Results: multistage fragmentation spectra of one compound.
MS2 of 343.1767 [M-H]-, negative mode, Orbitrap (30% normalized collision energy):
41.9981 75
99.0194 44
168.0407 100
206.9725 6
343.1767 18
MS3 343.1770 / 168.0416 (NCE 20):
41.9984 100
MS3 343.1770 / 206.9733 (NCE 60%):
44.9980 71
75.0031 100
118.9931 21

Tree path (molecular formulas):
C18H23N4O3-, minus C12H17N gives C6H6N3O3-
1. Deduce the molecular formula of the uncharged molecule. C18H24N4O3
2. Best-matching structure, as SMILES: O=C(NCCN1C(=O)CNC1=O)N1CCC(Cc2ccccc2)CC1
